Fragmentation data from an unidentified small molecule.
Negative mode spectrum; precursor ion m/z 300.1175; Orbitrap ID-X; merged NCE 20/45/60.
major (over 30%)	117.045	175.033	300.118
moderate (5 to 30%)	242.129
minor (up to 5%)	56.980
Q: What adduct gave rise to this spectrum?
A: [M-H]-
Q: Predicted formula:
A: C16H19N3OS
Q: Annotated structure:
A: c1cc(-c2nccs2)ccc1NC(=O)CCC1CCNC1
